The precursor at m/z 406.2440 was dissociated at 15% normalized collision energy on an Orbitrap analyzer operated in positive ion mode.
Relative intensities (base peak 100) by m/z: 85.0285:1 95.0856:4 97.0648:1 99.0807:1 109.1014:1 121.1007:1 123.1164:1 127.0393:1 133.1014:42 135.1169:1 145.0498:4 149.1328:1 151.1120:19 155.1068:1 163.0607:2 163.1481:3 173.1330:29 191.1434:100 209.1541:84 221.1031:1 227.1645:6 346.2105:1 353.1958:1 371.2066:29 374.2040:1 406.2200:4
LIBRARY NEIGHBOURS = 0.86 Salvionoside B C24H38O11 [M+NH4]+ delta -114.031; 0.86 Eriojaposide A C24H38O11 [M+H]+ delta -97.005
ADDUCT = [M+NH4]+
CANDIDATE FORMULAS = C19H32O8 (+1.2 ppm), C18H30F2N4OS (-1.7 ppm), C11H30FN8O4P (-2.6 ppm), C18H27F3N4O2 (+4.0 ppm); 34 CHNOPSFCl formulas within 5 ppm
FORMULA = C19H32O8
FRAGMENTS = 371.2066 C19H31O7+; 227.1645 C13H23O3+; 209.1541 C13H21O2+; 191.1434 C13H19O+; 173.1330 C13H17+; 151.1120 C10H15O+; 145.0498 C6H9O4+; 133.1014 C10H13+
GROUPS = ketone, alcohol, glycoside
SMILES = CC(=O)CCC1=C(C)C(OC2OC(CO)C(O)C(O)C2O)C(O)CC1(C)C
